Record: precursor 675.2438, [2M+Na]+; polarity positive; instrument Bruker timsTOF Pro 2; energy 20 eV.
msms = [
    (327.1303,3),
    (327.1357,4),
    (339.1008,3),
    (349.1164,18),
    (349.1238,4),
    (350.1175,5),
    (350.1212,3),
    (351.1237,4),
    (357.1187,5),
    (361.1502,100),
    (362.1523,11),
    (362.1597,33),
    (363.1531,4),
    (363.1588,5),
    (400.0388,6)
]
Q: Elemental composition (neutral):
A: C18H18N2O4
Q: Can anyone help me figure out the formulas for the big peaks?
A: 349.1164 C18H18N2NaO4+
